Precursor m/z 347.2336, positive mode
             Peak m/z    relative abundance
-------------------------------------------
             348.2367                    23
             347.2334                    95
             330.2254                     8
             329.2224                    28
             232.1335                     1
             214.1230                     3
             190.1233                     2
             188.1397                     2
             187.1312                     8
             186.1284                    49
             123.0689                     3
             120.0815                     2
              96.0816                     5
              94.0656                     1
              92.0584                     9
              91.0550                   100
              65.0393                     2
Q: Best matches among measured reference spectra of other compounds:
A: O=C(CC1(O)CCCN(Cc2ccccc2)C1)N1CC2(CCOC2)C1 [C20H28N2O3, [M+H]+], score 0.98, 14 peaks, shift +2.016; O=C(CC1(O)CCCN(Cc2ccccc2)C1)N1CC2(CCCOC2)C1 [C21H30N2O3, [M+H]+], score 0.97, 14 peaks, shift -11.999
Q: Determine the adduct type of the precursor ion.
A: [M+H]+
Q: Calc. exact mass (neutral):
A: 346.2256
Q: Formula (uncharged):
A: C20H30N2O3
Q: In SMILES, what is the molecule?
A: CC(NC(=O)CC1(O)CCCN(Cc2ccccc2)C1)C1CCOC1
Q: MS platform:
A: Bruker timsTOF Pro 2
Q: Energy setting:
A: stepped 20/40/60 eV
Q: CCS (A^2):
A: 185.3
